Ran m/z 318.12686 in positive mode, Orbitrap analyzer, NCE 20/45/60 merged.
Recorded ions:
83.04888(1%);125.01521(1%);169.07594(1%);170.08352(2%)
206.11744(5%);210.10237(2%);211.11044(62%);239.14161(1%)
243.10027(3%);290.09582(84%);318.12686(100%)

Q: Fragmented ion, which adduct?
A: [M+H]+
Q: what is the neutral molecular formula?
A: C16H19N3O2S
Q: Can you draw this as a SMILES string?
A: Cc1nc(Nc2ccc(S(C)(=O)=O)cc2)cc(C2CCC2)n1
